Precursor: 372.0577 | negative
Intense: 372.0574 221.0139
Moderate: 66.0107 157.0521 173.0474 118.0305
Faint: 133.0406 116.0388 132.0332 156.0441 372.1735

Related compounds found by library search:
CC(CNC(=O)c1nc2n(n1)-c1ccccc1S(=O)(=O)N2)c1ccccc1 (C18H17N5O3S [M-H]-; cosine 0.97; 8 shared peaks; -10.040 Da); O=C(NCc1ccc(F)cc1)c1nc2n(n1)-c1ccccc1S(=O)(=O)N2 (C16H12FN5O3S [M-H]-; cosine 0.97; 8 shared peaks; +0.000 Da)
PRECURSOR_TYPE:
[M-H]-
Molecular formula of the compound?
C16H12FN5O3S
Main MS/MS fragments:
221.0139 C8H5N4O2S-; 157.0521 C8H5N4-; 66.0107 C2N3-
Which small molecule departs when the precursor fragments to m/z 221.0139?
C8H6FNO
Q: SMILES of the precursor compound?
O=C(NCc1ccccc1F)c1nc2n(n1)-c1ccccc1S(=O)(=O)N2
Which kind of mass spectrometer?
Bruker timsTOF Pro 2
Energy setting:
20/40/60 eV combined
Collision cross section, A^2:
187.4
